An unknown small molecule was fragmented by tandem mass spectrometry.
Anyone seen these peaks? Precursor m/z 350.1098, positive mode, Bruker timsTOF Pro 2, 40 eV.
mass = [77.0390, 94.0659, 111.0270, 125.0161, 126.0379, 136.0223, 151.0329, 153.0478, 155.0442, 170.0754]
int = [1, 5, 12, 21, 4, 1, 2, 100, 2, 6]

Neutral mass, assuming [M+H]+: 350.1098 - 1.0073 = 349.1025 Da.
Tolerance 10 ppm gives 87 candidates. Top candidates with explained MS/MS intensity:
C15H19N5OS2 -1.7 ppm, 100%
C11H16FN5O7 -2.4 ppm, 100%
C17H20ClN3OS +2.8 ppm, 99%
Both C17H20ClN3OS and C15H19N5OS2 annotate the same product ions, yet the formula is C17H20ClN3OS (+2.8 ppm, RDBE 9).
Sub-formulas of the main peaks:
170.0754 C7H12N3S+, loss of C10H9ClO
153.0478 C7H9N2S+, loss of C10H12ClNO
126.0379 C6H8NS+, loss of C11H13ClN2O
125.0161 C5H5N2S+, loss of C12H16ClNO
94.0659 C6H8N+, loss of C11H13ClN2OS
Substructure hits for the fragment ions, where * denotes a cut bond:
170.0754 *NC1CCc2nc(N)sc2C1
153.0478 *C1CCc2nc(N)sc2C1
Here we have N-[(6S)-2-amino-4,5,6,7-tetrahydro-1,3-benzothiazol-6-yl]-2-(4-chlorophenyl)-2-methylpropanamide, C17H20ClN3OS, whose SMILES is c12sc(N)nc1CCC(NC(=O)C(C)(C)c1ccc(Cl)cc1)C2.
